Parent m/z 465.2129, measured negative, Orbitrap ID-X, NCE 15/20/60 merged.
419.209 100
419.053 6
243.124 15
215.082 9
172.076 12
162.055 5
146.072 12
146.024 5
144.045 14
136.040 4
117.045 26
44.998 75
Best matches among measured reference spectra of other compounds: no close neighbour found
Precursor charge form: [M+HCOO]-
Which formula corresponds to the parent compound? C24H28N4O3
MS2 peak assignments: 419.209 C24H27N4O3-, 144.045 C9H6NO-, 117.045 C7H5N2-
Connectivity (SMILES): CCOc1ccccc1C(=O)N1CCCC1C(=O)NCc1nc2ccccc2n1CC
